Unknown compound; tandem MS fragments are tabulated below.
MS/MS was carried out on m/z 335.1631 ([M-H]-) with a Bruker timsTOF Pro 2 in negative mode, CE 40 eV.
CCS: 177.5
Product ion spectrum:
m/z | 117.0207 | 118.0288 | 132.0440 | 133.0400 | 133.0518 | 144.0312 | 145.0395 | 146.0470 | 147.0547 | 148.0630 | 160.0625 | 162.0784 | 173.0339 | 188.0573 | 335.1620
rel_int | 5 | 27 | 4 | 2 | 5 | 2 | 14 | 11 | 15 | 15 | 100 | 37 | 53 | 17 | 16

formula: C18H20N6O
smiles: CN(CC(=O)NCC1CC1c1ccccc1)c1ncnc2nc[nH]c12
name: 2-[methyl(7H-purin-6-yl)amino]-N-[(2-phenylcyclopropyl)methyl]acetamide
